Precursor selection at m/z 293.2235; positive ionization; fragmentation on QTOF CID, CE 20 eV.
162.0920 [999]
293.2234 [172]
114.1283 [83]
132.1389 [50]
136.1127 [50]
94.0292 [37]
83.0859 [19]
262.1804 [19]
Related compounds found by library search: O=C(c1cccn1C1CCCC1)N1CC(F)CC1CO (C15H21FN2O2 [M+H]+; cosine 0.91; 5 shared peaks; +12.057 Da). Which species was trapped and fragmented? [M+H]+. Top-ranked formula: C17H28N2O2. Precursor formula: C17H29N2O2+. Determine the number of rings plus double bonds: 5. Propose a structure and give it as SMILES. CC(C)CC(CO)N(C)C(=O)c1cccn1C1CCCC1.
